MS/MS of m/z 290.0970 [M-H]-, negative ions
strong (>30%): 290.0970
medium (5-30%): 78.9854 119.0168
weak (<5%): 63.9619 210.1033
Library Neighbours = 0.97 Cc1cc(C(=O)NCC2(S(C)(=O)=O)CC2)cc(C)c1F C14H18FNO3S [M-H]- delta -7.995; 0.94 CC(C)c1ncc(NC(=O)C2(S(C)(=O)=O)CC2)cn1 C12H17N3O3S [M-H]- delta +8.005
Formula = C14H17N3O2S
Fragments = 210.1033 C13H12N3-, 119.0168 C4H7O2S-, 78.9854 CH3O2S-
Rdbe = 8
Groups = sulfone, benzene ring, pyrimidine
Smiles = Cc1ccc2ncnc(NCC3(S(C)(=O)=O)CC3)c2c1
Instrument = Orbitrap ID-X
Collision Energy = 20% (normalized)
